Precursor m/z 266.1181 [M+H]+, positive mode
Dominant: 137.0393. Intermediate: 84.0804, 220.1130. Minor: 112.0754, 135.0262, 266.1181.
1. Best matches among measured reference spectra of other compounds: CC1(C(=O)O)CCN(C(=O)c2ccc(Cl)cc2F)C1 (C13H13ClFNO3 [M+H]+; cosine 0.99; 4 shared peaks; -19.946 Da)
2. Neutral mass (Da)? 265.1114
3. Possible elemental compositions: C11H21Cl2N3 (-1.6 ppm), C14H16FNO3 (-2.3 ppm), C7H13F2N7O2 (+3.6 ppm), C9H19N3O4S (+4.5 ppm); 11 CHNOPSFCl formulas within 5 ppm
4. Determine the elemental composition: C14H16FNO3
5. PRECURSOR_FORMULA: C14H17FNO3+
6. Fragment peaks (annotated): 220.1130 C13H15FNO+, 137.0393 C8H6FO+, 84.0804 C5H10N+
7. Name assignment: 1-(3-fluoro-4-methylbenzoyl)-3-methylpyrrolidine-3-carboxylic acid
8. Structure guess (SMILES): C(=O)(O)C1(C)CCN(C(=O)c2ccc(C)c(F)c2)C1
9. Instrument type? Orbitrap ID-X
10. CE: NCE 30
